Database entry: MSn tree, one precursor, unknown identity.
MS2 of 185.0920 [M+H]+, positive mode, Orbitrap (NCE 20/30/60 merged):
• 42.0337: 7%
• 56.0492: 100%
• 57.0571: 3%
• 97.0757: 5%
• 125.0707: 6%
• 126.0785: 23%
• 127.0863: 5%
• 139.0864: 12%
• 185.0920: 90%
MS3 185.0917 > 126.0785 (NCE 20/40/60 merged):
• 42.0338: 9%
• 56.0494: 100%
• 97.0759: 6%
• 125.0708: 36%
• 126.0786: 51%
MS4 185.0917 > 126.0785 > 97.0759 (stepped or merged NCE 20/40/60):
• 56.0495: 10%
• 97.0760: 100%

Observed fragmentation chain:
C8H13N2O3+ -(C2H3O2)-> C6H10N2O+ -(CHO)-> C5H9N2+
Based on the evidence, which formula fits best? C8H12N2O3
Which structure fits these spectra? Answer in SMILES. Cc1nn(C)c(C)c1OCC(=O)O
